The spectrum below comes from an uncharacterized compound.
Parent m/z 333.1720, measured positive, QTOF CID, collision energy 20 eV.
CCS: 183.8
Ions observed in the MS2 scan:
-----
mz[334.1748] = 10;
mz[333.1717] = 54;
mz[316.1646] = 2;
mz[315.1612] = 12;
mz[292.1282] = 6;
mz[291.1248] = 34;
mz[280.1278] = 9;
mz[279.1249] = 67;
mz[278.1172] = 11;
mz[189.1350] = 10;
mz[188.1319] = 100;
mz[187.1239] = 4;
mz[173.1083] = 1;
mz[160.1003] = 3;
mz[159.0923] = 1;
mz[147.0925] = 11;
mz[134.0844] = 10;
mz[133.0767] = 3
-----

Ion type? [M+H]+. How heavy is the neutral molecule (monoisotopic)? 332.1637. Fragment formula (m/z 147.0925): C9H11N2+. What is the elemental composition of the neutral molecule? C20H20N4O. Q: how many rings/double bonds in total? 13. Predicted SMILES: Cc1nc(C(=O)N2CCN(CC3CC3)c3ccccc32)ccc1C#N. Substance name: 6-[4-(cyclopropylmethyl)-1,2,3,4-tetrahydroquinoxaline-1-carbonyl]-2-methylpyridine-3-carbonitrile.
